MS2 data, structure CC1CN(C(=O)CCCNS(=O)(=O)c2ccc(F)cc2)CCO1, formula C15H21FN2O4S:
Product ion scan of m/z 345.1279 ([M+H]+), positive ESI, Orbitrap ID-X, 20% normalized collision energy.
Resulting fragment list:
102.0912|0.363
158.9911|0.076
170.1176|1.000
244.0439|0.105
345.1278|0.107
